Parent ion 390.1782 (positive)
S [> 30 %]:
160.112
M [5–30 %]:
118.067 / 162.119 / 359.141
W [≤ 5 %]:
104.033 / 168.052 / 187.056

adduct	[M+Na]+
formula	C21H25N3O3
neutral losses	CH5N (methylamine) to 359.141
rdbe	11
groups	amide, phenol, aniline nitrogen, benzene ring, pyrrolidine
smiles	c1cccc(N2CCCC2)c1CN(C)C(=O)c1cc(NC(C)=O)ccc1O
instrument	Bruker timsTOF Pro 2
collision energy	40 eV
ccs	193.7
